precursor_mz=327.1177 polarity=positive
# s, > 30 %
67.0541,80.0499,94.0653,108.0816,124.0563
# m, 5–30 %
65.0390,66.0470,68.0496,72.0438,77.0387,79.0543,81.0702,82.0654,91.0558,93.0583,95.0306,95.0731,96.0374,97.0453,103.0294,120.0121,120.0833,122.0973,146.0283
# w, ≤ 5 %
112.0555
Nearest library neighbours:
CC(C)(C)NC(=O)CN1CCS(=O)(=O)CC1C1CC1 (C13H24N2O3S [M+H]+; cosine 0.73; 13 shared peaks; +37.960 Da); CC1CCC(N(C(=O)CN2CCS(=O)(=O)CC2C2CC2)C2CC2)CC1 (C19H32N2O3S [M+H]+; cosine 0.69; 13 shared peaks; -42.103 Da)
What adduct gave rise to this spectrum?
[M+H]+
Formulas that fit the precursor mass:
C17H23ClO2S (-0.9 ppm), C15H19FN2O3S (+1.2 ppm), C12H23O8P (-8.1 ppm); 65 CHNOPSFCl formulas within 10 ppm
Formula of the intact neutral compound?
C15H19FN2O3S
State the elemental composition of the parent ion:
C15H20FN2O3S+
Key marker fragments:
77.0387 = phenyl
Index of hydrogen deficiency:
7
Compound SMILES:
O=C(CN1CCS(=O)(=O)CC1C1CC1)Nc1cccc(F)c1
MS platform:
Bruker timsTOF Pro 2
Collision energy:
60 eV
Collision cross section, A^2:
175.1
